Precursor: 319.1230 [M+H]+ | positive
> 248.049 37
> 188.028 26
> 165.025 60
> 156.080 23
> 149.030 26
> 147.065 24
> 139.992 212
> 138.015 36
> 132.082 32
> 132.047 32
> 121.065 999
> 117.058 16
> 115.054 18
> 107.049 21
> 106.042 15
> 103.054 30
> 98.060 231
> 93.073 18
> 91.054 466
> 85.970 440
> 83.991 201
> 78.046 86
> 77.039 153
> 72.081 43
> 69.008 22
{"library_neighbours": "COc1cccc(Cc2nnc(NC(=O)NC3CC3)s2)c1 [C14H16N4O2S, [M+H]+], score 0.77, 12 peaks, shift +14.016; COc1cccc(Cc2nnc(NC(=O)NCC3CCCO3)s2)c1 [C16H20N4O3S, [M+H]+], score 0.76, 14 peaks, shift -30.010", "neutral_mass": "318.1150", "candidate_formulas": "C15H18N4O2S (+2.1 ppm), C10H24FN2O4PS (-6.7 ppm), C9H18ClF3N6O (-8.0 ppm), C15H15FN4O3 (+9.1 ppm), C13H17F3N4S (+9.8 ppm); 59 CHNOPSFCl formulas within 10 ppm", "formula": "C15H18N4O2S", "diagnostic_ions": "91.054 = benzyl/tropylium; 77.039 = phenyl", "smiles": "COc1cccc(Cc2nnc(NC(=O)N3CCCC3)s2)c1", "instrument": "Bruker timsTOF Pro 2", "collision_energy": "60 eV", "ccs": "179.6"}
